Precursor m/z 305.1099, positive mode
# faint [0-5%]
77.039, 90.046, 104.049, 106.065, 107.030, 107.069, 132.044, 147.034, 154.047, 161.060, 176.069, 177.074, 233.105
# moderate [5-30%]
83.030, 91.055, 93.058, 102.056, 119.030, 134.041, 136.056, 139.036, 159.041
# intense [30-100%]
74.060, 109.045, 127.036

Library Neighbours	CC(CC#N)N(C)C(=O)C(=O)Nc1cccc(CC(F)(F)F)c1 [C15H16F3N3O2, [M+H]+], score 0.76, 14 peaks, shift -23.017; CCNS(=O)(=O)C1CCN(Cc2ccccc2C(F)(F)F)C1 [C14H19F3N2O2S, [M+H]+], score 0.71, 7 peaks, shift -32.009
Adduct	[M+H]+
Formula	C13H15F3N2O3
Fragments	176.069 C8H9F3N+, 159.041 C8H6F3+, 139.036 C8H5F2+, 136.056 C8H7FN+, 102.056 C4H8NO2+, 93.058 C6H7N+, 91.055 C7H7+, 74.060 C3H8NO+
Groups	amide; alcohol; benzene ring; trifluoromethyl
Smiles	CN(CCO)C(=O)C(=O)Nc1cccc(CC(F)(F)F)c1
Name	N-(2-hydroxyethyl)-N-methyl-N'-[3-(2,2,2-trifluoroethyl)phenyl]ethanediamide
Instrument	Bruker timsTOF Pro 2
Collision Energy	60 eV
Ccs	170.1
